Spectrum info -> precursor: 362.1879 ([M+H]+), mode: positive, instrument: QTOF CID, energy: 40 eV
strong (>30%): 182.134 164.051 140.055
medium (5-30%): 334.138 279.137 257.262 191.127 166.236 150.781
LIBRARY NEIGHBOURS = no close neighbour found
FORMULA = C19H24FN3O3
FRAGMENTS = 164.051 C9H7FNO+
SMILES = CC(=O)N1CCCCC1C(=O)NC1CCCN(c2ccccc2F)C1=O
